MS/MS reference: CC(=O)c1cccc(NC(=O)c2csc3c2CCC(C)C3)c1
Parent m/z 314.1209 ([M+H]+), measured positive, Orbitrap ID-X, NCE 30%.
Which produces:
153.0731 (100, C9H13S+), 179.0525 (54, C10H11OS+), 97.0105 (22, C5H5S+), 314.1208 (20, C18H20NO2S+), 162.0549 (18, C9H8NO2+)
